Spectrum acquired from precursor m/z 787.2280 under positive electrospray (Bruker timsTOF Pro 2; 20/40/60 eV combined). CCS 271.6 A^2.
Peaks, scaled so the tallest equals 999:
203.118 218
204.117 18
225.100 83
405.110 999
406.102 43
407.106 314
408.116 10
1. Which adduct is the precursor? [2M+Na]+
2. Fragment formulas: 203.118 C12H15N2O+
3. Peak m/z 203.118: C12H15N2O+
4. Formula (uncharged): C20H19ClN4O2
5. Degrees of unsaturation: 13
6. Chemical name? 1-{[3-(4-chlorophenyl)-1,2,4-oxadiazol-5-yl]methyl}-3-phenylpyrrolidine-3-carboxamide
7. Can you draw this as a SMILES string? NC(=O)C1(c2ccccc2)CCN(Cc2nc(-c3ccc(Cl)cc3)no2)C1
